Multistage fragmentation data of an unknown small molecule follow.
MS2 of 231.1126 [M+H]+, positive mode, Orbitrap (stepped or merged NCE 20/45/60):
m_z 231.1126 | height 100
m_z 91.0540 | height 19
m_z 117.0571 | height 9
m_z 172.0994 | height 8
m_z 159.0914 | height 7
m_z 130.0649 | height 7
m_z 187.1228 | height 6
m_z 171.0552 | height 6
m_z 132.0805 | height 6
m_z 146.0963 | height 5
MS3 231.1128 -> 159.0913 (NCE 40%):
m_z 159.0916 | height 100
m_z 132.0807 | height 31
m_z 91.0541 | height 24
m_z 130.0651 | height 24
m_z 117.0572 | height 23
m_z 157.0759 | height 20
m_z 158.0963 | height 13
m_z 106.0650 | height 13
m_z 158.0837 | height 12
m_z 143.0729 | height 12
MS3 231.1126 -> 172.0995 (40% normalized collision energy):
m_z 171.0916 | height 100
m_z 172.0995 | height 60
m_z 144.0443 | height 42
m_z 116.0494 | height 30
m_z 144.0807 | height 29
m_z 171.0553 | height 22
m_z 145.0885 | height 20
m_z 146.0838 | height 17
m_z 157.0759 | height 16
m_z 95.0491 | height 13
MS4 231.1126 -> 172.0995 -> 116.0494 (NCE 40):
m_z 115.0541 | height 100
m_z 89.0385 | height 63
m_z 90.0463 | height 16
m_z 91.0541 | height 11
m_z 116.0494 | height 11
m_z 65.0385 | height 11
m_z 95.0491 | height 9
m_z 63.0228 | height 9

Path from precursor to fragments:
C13H15N2O2+ -(C3H4O2)-> C10H11N2+
C13H15N2O2+ -(C2H3O2)-> C11H12N2+
Q: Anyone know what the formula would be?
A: C13H14N2O2
Q: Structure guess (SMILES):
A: CCc1c(C(=O)O)cnn1-c1ccccc1C
